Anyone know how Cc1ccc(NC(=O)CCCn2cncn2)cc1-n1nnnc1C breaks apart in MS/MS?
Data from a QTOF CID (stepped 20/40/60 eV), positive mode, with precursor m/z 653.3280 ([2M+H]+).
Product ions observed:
30-100% at m/z 230.1292; 327.1693 [C15H19N8O+].
5-30% at m/z 110.0725 [C5H8N3+]; 138.0676 [C6H8N3O+]; 160.0875; 162.1017; 188.0809; 284.1504.
0-5% at m/z 145.0768; 231.1259 [C12H15N4O+]; 284.1624.
CCS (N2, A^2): 235.8
